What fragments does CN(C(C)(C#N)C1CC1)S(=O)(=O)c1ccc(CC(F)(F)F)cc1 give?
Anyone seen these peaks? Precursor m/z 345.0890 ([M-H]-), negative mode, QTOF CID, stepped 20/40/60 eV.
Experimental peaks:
ProductMz | Abund
148.0552 | 9
154.0241 | 5
182.9897 | 2
212.0181 | 40
298.0743 | 5
325.0836 | 100
345.0898 | 3
CCS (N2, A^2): 170.0
